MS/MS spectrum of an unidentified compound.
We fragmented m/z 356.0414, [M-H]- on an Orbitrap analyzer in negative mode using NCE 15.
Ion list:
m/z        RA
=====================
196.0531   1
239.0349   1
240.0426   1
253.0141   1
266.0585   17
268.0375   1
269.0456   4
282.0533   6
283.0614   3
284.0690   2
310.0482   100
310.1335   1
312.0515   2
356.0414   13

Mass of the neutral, [M-H]- basis: 356.0414 + 1.0073 = 357.0487 Da
65 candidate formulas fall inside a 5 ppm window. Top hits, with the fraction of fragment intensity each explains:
C7H15ClF3N5O4S +0.4 ppm, 96%
C17H11NO8 +0.6 ppm, 96%
C9H12F5NO8 +1.0 ppm, 95%
C15H13F2NO5S +1.2 ppm, 96%
Parsimony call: C17H11NO8 (+0.6 ppm, RDBE 13) beats C15H13F2NO5S, which covers the fragments equally but needs more heteroatom kinds.
Major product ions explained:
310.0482 C17H10O6-, loss of a nitro radical (NO2)
282.0533 C16H10O5-, loss of CNO3
269.0456 C15H9O5-, loss of C2HNO3
266.0585 C16H10O4-, loss of CNO4
Substructures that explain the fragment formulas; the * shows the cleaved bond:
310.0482 *c1cc2c(OC)cc(O)cc2c2c3c(cc(C(=O)O)c12)OCO3
282.0533 *c1cc(O)cc2c1cc(*)c1c(C(=O)O)cc3c(c12)OCO3
266.0585 *c1cc2c(c3c1c(*)cc1c(OC)cc(O)cc13)OCO2
We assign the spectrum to Aristolochic acid d, formula C17H11NO8, SMILES COc1cc(O)cc2c1cc([N+](=O)[O-])c1c(C(=O)O)cc3c(c12)OCO3.
